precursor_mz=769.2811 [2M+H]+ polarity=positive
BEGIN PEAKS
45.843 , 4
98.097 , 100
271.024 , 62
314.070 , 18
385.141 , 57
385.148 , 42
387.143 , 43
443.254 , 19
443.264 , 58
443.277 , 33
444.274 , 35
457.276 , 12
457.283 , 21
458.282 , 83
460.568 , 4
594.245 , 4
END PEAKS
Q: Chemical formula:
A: C20H21ClN4O2
Q: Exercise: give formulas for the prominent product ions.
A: 314.070 C16H13ClN3O2+, 98.097 C6H12N+
Q: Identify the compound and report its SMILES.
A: CC1CC(N)CCN1C(=O)c1cc(-c2ccco2)n(-c2ccc(Cl)cc2)n1
Q: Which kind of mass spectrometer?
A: Bruker timsTOF Pro 2
Q: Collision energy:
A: 60 eV
Q: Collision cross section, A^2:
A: 272.2
